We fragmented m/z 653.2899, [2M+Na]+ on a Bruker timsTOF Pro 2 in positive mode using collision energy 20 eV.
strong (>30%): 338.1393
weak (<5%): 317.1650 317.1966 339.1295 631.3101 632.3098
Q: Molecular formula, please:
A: C16H18FN5O
